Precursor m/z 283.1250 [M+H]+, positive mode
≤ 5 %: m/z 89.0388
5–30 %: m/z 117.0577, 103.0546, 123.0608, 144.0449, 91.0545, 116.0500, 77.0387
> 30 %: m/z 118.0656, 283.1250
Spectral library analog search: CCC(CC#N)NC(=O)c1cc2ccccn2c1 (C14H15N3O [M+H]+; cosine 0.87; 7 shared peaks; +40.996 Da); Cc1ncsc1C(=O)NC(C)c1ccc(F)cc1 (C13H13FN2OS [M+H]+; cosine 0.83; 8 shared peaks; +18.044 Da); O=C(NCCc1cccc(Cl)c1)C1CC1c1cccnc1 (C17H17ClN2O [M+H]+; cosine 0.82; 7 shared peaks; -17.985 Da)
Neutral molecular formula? C17H15FN2O
Top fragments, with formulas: 118.0656 C8H8N+; 117.0577 C8H7N+; 103.0546 C8H7+
What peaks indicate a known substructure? 91.0545 = benzyl/tropylium; 77.0387 = phenyl
What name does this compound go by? N-[2-(4-fluorophenyl)ethyl]indolizine-2-carboxamide
Best-matching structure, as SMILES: C(=O)(NCCc1ccc(F)cc1)c1cc2ccccn2c1
Which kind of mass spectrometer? Bruker timsTOF Pro 2
Energy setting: stepped 20/40/60 eV
CCS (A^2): 166.3
